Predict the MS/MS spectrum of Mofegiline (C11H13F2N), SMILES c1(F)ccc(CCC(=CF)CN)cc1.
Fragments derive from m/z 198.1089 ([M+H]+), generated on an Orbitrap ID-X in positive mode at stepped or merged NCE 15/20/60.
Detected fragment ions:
<peaks>
65.038=2.8
109.045=16.5
115.054=9.6
133.045=12.3
135.060=9.4
146.052=84.3
159.060=3.2
161.076=100.0
181.082=39.0
198.109=3.1
</peaks>
